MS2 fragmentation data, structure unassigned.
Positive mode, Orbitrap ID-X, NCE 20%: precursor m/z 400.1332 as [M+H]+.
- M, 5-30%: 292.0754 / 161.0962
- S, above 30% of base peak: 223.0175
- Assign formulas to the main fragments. 292.0754 C13H14N3O3S+, 223.0175 C9H7N2O3S+, 161.0962 C11H13O+
- Proposed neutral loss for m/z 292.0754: C7H8O
- Empirical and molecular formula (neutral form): C20H21N3O4S
- What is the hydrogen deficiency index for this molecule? 12
- Substructure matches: amide, methoxy, benzene ring, pyrrolidine, thiophene, pyrimidine
- Putative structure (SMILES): COc1ccc(C2CCCN2C(=O)c2cc3c(=O)n(C)c(=O)n(C)c3s2)cc1
